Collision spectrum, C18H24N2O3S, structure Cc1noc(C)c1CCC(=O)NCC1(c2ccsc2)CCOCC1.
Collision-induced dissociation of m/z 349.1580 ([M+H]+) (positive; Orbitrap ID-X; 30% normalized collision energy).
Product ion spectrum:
above 30% of base peak: [169.0973 [C8H13N2O2+], 349.1581 [C18H25N2O3S+], 110.0600 [C6H8NO+], 163.0577 [C10H11S+], 152.0707 [C8H10NO2+], 135.0263 [C8H7S+], 181.0684 [C10H13OS+], 83.0491 [C5H7O+], 137.0420 [C8H9S+], 198.0949 [C10H16NOS+]]
5-30%: [97.0648 [C6H9O+], 181.0974 [C9H13N2O2+], 97.0106 [C5H5S+], 111.0263 [C6H7S+], 151.0577 [C9H11S+], 114.0914 [C6H12NO+]]
